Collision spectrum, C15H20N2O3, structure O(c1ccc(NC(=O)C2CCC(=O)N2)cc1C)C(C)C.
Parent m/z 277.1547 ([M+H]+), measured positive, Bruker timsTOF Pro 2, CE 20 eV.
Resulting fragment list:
x = np.array([166.1232, 84.0448, 124.0762, 235.1081, 277.1550])
relInt = np.array([100, 36, 19, 10, 9])
Collision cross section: 175.1
